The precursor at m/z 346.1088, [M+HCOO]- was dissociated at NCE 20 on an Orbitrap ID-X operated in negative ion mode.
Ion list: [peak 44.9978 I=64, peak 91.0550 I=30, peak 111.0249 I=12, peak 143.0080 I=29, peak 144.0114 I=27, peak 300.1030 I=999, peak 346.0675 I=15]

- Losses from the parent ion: CH2O2 (formic acid from the adduct) to 300.1030
- From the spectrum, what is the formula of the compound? C20H15NO2
- Putative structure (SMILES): O=C(Cc1ccccc1)Nc1ccc2c(c1)oc1ccccc12
